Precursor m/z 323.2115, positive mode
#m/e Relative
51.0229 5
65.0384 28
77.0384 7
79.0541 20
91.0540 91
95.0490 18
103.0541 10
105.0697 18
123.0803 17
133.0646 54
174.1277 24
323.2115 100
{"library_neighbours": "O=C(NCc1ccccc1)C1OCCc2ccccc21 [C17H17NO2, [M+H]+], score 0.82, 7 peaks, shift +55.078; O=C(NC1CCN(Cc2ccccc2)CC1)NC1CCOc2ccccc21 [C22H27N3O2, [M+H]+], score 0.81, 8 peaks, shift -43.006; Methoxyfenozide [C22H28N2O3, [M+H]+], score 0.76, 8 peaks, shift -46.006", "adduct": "[M+H]+", "candidate_formulas": "C21H26N2O (-0.9 ppm), C13H30N4O3S (+1.1 ppm), C13H28ClFN6 (-1.8 ppm); 7 CHNOPSFCl formulas within 5 ppm", "formula": "C21H26N2O", "diagnostic_ions": "91.0540 = benzyl/tropylium; 77.0384 = phenyl", "smiles": "Cc1cc(C)cc(C(=O)NC2CCN(Cc3ccccc3)CC2)c1", "instrument": "Orbitrap ID-X, MSn scans merged into one pseudo-MS2", "collision_energy": "stepped or merged NCE 20/40/45/60"}
